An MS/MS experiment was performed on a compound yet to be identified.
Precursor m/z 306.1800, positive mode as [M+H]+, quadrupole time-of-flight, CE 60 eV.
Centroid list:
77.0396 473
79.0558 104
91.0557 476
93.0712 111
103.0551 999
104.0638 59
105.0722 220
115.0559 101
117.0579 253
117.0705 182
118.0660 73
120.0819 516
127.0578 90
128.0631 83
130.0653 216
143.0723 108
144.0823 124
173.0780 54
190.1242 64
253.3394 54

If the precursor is [M+H]+, then M = 306.1800 - 1.0073 = 305.1727 Da.
Formula: C16H23N3O3, -4.0 ppm, RDBE 7 (one of 17 candidates at 10 ppm).
So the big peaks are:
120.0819 C8H10N+, loss of C8H14N2O3
117.0579 C8H7N+, loss of C8H17N2O3
103.0551 C8H7+, loss of C8H17N3O3
91.0557 C7H7+, loss of C9H17N3O3; benzyl/tropylium
77.0396 C6H5+, loss of C10H19N3O3; phenyl
Structural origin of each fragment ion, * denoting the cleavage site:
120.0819 *CC(N*)c1ccccc1
117.0579 *CC(N*)c1ccccc1
103.0551 *CC(*)c1ccccc1
91.0557 *C(*)c1ccccc1
In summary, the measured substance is CC(=O)NCC(=O)NC(CN1CCOCC1)c1ccccc1, of composition C16H23N3O3.
